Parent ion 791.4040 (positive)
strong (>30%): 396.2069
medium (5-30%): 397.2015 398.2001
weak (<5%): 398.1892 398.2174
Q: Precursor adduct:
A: [2M+H]+
Q: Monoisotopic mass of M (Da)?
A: 395.1991
Q: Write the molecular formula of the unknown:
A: C18H29N5O3S
Q: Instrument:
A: Bruker timsTOF Pro 2
Q: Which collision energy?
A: 20 eV
Q: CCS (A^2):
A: 283.9
